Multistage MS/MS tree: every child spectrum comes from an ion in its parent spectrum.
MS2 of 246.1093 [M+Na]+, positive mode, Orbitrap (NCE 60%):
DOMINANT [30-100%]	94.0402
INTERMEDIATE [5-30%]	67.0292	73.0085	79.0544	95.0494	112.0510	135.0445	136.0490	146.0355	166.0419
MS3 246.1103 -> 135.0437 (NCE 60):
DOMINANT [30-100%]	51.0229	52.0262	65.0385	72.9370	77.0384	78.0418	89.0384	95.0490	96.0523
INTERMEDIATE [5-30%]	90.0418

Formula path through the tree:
C12H17NNaO3+ -(C4H10NNaO)-> C8H7O2+
{"formula": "C12H17NO3", "smiles": "O=C(O)C1CC=CCC1C(=O)N1CCCC1"}
